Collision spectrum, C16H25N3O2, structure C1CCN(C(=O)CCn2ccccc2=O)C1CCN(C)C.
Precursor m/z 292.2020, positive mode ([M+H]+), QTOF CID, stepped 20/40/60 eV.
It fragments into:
ms2 = {
    70.066: 0.135,
    96.045: 0.040,
    124.076: 0.226,
    152.108: 1.000,
    197.166: 0.897,
    292.202: 0.266
}
